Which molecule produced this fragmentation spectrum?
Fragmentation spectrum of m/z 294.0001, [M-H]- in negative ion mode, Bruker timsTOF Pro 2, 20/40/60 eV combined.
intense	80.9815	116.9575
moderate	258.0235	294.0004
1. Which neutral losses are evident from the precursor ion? ClH (hydrogen chloride) to 258.0235
2. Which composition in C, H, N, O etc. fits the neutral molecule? C13H10ClNO3S
3. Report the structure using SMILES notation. COC(=O)c1cccc(NC(=O)c2ccc(Cl)s2)c1
